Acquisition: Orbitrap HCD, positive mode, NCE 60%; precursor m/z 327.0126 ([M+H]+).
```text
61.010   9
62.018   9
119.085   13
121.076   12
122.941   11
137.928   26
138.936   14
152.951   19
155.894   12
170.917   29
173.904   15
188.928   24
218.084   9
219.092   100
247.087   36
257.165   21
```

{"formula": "C16H11BrN2O", "rdbe": "12", "name": "kenpaullone", "smiles": "O=C1Cc2c([nH]c3ccc(Br)cc23)-c2ccccc2N1"}
